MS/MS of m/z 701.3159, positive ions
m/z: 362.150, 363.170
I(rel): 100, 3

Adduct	[2M+Na]+
Formula	C16H25N3O3S
Instrument	Bruker timsTOF Pro 2
Collision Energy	20 eV
Ccs	260.6
